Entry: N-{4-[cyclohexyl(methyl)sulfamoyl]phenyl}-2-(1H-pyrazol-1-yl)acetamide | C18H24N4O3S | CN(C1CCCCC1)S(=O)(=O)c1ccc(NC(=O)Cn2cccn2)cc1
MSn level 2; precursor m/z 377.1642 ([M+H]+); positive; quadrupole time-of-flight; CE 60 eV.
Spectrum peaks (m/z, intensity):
- MAJOR, > 30 %: 81.0456
- MODERATE, 5–30 %: 104.0502	132.0455	120.0450	92.0506	77.0394	108.0449	199.0546
- MINOR, ≤ 5 %: 78.0346	106.0657	109.0405
